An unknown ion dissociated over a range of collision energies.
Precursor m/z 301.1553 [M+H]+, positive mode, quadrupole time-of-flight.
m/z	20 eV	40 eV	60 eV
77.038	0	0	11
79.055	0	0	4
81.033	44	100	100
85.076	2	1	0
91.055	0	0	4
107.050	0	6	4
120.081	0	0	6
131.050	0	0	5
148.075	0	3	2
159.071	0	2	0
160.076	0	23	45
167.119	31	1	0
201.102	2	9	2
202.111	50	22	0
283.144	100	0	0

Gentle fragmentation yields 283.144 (C17H19N2O2+) as the main ion, while stronger fragmentation makes 81.033 (C5H5O+) the main ion.
MS2 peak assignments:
283.144 C17H19N2O2+; 202.111 C12H14N2O+; 167.119 C9H15N2O+; 160.076 C10H10NO+; 81.033 C5H5O+; 77.038 C6H5+
What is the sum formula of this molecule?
C17H20N2O3
SMILES:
O=C(Cc1ccccc1O)N1CCN(Cc2ccco2)CC1
